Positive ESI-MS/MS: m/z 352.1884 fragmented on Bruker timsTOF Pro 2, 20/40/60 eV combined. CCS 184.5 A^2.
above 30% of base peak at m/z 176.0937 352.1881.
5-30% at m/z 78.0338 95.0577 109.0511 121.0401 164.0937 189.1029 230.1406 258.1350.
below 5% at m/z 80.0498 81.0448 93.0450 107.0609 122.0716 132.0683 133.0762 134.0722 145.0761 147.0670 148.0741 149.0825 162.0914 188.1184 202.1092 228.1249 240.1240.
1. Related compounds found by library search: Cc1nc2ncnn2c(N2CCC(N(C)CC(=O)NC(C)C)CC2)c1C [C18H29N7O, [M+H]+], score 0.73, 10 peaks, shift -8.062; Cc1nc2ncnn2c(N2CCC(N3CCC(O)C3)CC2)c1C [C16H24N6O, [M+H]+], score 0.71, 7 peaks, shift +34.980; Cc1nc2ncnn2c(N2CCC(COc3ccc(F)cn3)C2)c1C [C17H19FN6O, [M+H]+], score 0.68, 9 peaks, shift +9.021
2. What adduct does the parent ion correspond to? [M+H]+
3. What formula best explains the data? C18H21N7O
4. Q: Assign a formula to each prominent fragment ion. 258.1350 C13H16N5O+, 230.1406 C12H16N5+, 228.1249 C12H14N5+, 189.1029 C11H13N2O+, 176.0937 C8H10N5+, 164.0937 C7H10N5+, 121.0401 C6H5N2O+, 78.0338 C5H4N+
5. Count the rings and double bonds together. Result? 12
6. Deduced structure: Cc1nc2ncnn2c(N2CCC(C(=O)Nc3cccnc3)CC2)c1C
